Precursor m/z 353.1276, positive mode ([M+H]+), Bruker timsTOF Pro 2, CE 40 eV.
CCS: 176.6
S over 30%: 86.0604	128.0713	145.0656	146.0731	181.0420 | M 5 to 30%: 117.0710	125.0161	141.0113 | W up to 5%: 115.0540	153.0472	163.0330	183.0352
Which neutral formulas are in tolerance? C12H18F2N4O6 (+2.5 ppm), C17H21ClN2O4 (+3.8 ppm), C16H21N2O5P (+4.3 ppm), C9H20ClF3N6O3 (-9.7 ppm); 87 CHNOPSFCl formulas within 10 ppm. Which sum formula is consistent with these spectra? C17H21ClN2O4. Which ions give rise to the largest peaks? 181.0420 C10H10ClO+, 145.0656 C10H9O+, 141.0113 C7H6ClO+, 128.0713 C6H10NO2+, 125.0161 C7H6Cl+, 117.0710 C9H9+, 115.0540 C9H7+, 86.0604 C4H8NO+. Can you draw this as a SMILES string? CC(=O)N1CC(O)CC1C(=O)NC1CCCOc2c(Cl)cccc21.
